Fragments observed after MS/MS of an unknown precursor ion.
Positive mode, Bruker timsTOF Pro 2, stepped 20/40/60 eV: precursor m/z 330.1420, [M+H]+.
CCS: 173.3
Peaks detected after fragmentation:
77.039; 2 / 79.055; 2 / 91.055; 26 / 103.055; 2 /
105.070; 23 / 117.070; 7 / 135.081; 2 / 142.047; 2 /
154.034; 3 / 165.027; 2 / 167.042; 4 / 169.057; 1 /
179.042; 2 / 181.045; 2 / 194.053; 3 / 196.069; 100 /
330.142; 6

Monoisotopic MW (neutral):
329.1340
Identify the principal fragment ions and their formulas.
196.069 C9H8F2N3+; 167.042 C8H5F2N2+; 105.070 C8H9+
What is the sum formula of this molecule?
C18H17F2N3O
Structure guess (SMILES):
CN(c1ncnc2cc(F)c(F)cc12)C(CCO)c1ccccc1
